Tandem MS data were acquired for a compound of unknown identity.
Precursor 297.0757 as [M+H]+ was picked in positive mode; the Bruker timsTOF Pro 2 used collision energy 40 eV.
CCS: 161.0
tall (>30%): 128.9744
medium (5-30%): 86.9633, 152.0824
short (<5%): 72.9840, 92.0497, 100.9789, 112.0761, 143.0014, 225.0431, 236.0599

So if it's [M+H]+, the molecule itself is 297.0757 - 1.0073 = 296.0684 Da.
Elemental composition C12H13ClN4O3 (+2.7 ppm, RDBE 8), picked from 57 formulas within 10 ppm.
How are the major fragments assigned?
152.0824 C7H10N3O+, loss of C5H4ClNO2
128.9744 C5H2ClO2+, loss of C7H12N4O
72.9840 C3H2Cl+, loss of C9H12N4O3
Suggested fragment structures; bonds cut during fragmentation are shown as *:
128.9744 *C(=O)c1ccoc1Cl
Hence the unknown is o1c(N)nnc1C1CCCN(C(=O)c2ccoc2Cl)C1, corresponding to C12H13ClN4O3.
